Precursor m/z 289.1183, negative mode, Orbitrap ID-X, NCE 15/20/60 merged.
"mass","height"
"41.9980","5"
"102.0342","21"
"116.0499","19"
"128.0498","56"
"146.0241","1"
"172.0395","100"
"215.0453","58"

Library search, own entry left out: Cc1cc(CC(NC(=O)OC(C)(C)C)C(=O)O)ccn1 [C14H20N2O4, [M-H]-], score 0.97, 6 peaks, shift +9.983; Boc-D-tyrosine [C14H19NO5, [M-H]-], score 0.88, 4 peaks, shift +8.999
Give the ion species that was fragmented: [M-H]-
Calc. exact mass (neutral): 290.1267
Write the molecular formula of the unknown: C15H18N2O4
Which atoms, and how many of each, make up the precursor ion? C15H17N2O4-
Assign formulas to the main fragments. 215.0453 C11H7N2O3-; 172.0395 C10H6NO2-; 128.0498 C9H6N-; 116.0499 C8H6N-; 102.0342 C7H4N-; 41.9980 CNO-
What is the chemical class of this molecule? Organic acids and derivatives > Carboxylic acids and derivatives
2D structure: CC(C)(C)OC(=O)NC(Cc1ccc(C#N)cc1)C(=O)O
